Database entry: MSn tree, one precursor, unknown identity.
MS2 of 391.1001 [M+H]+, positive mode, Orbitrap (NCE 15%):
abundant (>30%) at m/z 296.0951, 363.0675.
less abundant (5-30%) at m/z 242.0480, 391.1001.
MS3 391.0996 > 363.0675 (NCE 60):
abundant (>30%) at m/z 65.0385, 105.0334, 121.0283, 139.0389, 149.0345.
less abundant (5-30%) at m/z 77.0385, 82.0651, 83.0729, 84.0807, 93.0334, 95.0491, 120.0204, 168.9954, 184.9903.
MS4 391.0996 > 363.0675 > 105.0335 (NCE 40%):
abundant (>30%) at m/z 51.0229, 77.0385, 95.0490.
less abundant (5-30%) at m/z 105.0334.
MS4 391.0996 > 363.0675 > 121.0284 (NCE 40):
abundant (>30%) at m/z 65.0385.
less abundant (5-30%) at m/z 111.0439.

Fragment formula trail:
C15H23N2O6S2+ -(C2H4)-> C13H19N2O6S2+ -(C6H14N2O5S2)-> C7H5O+
C15H23N2O6S2+ -(C2H4)-> C13H19N2O6S2+ -(C6H14N2O4S2)-> C7H5O2+
formula	C15H22N2O6S2
smiles	C1(NS(C)(=O)=O)CCCN(S(=O)(=O)c2cccc(C(=O)OCC)c2)C1
